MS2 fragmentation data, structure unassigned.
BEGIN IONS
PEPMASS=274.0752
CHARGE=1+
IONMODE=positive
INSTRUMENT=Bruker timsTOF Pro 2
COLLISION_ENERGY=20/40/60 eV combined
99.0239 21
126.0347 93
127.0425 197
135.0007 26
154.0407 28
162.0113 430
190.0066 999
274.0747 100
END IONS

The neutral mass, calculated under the [M+H]+ assumption, is 274.0752 - 1.0073 = 273.0679 Da.
Formula: C14H12ClN3O, +3.8 ppm, RDBE 10 (one of 31 candidates at 10 ppm).
So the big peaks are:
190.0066 C10H5ClNO+, loss of C4H8N2
162.0113 C9H5ClN+, loss of C5H8N2O
127.0425 C9H5N+, loss of C5H8ClN2O
126.0347 C9H4N+, loss of C5H9ClN2O
All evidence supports C14H12ClN3O with the connectivity CN(CCC#N)C(=O)c1cc(Cl)cc2cccnc12.
